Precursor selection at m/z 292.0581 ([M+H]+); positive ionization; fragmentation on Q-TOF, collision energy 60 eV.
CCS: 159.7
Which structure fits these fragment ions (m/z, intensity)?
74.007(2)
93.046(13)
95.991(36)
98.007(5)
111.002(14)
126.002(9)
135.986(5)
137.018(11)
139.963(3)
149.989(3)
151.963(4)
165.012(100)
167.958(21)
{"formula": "C13H13N3OS2", "name": "3-({3-methyl-4-oxo-3H,4H-thieno[3,2-d]pyrimidin-2-yl}sulfanyl)cyclopentane-1-carbonitrile", "smiles": "Cn1c(SC2CCC(C#N)C2)nc2ccsc2c1=O"}
